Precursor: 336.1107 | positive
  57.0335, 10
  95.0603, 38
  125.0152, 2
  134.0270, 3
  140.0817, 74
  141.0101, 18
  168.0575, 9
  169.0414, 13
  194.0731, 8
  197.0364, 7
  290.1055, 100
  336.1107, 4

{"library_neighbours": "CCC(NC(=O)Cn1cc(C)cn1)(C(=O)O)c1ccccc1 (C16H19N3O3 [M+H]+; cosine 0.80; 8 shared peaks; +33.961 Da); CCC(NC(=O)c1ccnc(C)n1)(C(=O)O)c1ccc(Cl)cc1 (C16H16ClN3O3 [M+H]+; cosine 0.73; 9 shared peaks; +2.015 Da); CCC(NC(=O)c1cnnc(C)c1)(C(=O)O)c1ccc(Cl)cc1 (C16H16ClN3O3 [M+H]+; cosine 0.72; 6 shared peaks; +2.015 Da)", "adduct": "[M+H]+", "candidate_formulas": "C16H18ClN3O3 (-0.7 ppm), C12H19FN3O5P (-3.6 ppm), C17H13N5O3 (+4.7 ppm); 32 CHNOPSFCl formulas within 5 ppm", "formula": "C16H18ClN3O3", "fragments": "290.1055 C15H17ClN3O+; 169.0414 C9H10ClO+; 141.0101 C7H6ClO+; 140.0817 C6H10N3O+; 95.0603 C5H7N2+", "diagnostic_ions": "125.0152 = chlorobenzyl", "groups": "carboxylic acid, amide, benzene ring, pyrazole, aryl chloride", "smiles": "CCC(NC(=O)C(C)n1cccn1)(C(=O)O)c1ccc(Cl)cc1", "instrument": "Orbitrap ID-X", "collision_energy": "20% (normalized)"}
